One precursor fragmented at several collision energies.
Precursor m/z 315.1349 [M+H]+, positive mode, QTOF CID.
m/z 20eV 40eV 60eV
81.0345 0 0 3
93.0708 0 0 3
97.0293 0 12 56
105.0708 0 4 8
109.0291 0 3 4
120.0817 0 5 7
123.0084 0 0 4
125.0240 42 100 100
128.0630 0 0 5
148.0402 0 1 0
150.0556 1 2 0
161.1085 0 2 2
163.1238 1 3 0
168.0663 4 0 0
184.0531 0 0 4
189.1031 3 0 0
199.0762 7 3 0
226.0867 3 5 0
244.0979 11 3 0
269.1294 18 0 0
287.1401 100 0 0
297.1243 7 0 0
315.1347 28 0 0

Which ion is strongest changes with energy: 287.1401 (C16H19N2O3+) at the low end, 125.0240 (C6H5O3+) at the high end.
FRAGMENTS	287.1401 C16H19N2O3+; 269.1294 C16H17N2O2+; 244.0979 C14H14NO3+; 125.0240 C6H5O3+; 97.0293 C5H5O2+
FORMULA	C17H18N2O4
NAME	2-{[2-(3-methylphenyl)-3-oxopiperazin-1-yl]methyl}furan-3-carboxylic acid
SMILES	Cc1cccc(C2C(=O)NCCN2Cc2occc2C(=O)O)c1
